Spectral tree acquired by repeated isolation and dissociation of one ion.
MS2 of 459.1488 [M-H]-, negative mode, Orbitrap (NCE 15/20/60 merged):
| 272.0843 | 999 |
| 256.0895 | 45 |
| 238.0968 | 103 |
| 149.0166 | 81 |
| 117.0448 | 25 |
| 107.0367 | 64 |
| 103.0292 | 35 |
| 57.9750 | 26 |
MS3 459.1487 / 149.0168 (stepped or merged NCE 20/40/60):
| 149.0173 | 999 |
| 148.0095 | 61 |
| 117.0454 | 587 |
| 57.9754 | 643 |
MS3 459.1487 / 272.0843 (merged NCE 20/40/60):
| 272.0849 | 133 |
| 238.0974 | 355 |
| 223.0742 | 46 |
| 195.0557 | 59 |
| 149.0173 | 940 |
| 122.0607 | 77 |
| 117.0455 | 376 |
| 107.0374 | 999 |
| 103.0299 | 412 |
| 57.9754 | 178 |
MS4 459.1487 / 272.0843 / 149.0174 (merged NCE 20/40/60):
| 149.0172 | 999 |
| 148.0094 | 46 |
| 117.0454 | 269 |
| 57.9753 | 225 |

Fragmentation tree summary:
C25H23N4O3S-, minus C18H18N2O3 gives C7H5N2S-
Formula	C25H24N4O3S
Smiles	COc1ccc(N2C(=O)C(CC(=O)Nc3cccc(C)c3)N(Cc3ccncc3)C2=S)cc1
Name	2-[1-(4-methoxyphenyl)-5-oxo-3-(4-pyridinylmethyl)-2-thioxo-4-imidazolidinyl]-N-(3-methylphenyl)acetamide
